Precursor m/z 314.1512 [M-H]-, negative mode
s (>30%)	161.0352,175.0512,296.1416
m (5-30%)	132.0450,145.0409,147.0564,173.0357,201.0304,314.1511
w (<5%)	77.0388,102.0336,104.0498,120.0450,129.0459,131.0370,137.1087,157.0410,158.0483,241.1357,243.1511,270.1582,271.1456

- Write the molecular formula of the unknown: C17H21N3O3
- Note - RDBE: 9
- Annotated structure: CC(C)(CNC(=O)Cn1c(=O)[nH]c(=O)c2ccccc21)C1CC1
- MS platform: Bruker timsTOF Pro 2
- Which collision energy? 40 eV
- Collision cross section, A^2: 174.9
